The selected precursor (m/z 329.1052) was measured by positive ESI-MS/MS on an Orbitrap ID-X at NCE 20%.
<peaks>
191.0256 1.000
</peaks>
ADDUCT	[M+H]+
CANDIDATE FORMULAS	C9H19ClFN6O2P (-0.1 ppm), C18H17ClN2O2 (+0.2 ppm), C9H21N4O5PS (+2.7 ppm), C16H21FO2S2 (+3.7 ppm); 33 CHNOPSFCl formulas within 5 ppm
FORMULA	C18H17ClN2O2
FRAGMENTS	191.0256 C11H8ClO+
SMILES	Clc1ccc(-c2ccc(CNCCOc3ccccn3)o2)cc1
